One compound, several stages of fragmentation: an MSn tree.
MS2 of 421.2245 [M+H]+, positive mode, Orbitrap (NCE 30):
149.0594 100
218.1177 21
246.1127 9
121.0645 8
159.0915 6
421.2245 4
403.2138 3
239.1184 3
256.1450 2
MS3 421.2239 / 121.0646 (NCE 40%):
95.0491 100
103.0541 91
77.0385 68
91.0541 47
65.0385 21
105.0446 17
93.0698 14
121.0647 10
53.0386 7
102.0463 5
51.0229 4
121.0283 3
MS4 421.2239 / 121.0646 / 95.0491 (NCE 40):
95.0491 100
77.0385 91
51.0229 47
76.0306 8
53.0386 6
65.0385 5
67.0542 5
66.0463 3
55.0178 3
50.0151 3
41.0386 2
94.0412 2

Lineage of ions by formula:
C24H29N4O3+, minus C16H20N4O2 gives C8H9O+, minus C2H2 gives C6H7O+
Question: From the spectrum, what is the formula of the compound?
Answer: C24H28N4O3
Question: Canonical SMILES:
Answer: CCOc1ccccc1C(=O)N1CCCC1C(=O)NCc1nc2ccccc2n1CC
